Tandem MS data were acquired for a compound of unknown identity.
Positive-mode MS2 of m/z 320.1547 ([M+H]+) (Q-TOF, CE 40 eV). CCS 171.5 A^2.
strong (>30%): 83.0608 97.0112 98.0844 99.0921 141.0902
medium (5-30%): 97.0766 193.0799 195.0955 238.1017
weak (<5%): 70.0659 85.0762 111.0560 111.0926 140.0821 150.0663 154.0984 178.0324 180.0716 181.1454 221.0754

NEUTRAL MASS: 319.1467
PRECURSOR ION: C15H22N5OS+
FORMULA: C15H21N5OS
RDBE: 8
SMILES: CN1CCN(C(=O)NCc2ccsc2)CC1c1nccn1C
NAME: 4-methyl-3-(1-methyl-1H-imidazol-2-yl)-N-[(thiophen-3-yl)methyl]piperazine-1-carboxamide
